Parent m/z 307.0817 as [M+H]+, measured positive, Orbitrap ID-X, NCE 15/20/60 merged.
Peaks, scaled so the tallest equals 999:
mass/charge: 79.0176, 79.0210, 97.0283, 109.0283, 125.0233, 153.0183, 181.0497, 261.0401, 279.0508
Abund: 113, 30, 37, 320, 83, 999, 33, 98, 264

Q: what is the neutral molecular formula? C15H14O7
Fragment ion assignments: 279.0508 C13H11O7+, 261.0401 C13H9O6+, 181.0497 C9H9O4+, 153.0183 C7H5O4+, 125.0233 C6H5O3+, 109.0283 C6H5O2+, 97.0283 C5H5O2+, 79.0176 C5H3O+
What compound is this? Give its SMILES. CCOC(=O)c1ccc(CC(=O)c2ccc(O)c(O)c2O)o1
What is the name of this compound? Ethyl 5-)2-oxo-2-(2,3,4-trihydroxyphenyl)ethyl(furan-2-carboxylate
